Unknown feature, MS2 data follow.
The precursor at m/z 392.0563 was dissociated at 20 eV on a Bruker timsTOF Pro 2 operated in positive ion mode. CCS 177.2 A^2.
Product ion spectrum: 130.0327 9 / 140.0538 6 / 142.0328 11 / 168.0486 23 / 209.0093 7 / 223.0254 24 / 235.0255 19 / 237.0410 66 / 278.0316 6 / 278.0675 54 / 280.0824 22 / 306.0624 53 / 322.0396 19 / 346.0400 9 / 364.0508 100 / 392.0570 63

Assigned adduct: [M+H]+. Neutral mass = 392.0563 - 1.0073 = 391.0490 Da.
Note: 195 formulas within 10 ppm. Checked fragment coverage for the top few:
C17H9N7O3S +0.7 ppm, 100%
C9H10F5N7O3S +1.1 ppm, 100%
C13H14FN3O8S +1.2 ppm, 100%
C14H13ClF3N5OS +2.3 ppm, 100%
While C14H13ClF3N5OS and C17H9N7O3S explain an equal share of the peaks, the assignment goes to C14H13ClF3N5OS (+2.3 ppm, RDBE 9).
Given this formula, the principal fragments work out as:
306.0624 C13H10F2N5S+, loss of CH4ClFO
280.0824 C11H14ClF3N3+, loss of C3N2OS
209.0093 C7H5ClF3N2+, loss of C7H9N3OS
The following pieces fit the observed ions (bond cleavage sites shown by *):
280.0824 *N1CCCN(c2ncc(C(F)(F)F)cc2Cl)CC1
Result: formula C14H13ClF3N5OS, SMILES O=C(c1cnns1)N1CCCN(c2ncc(C(F)(F)F)cc2Cl)CC1
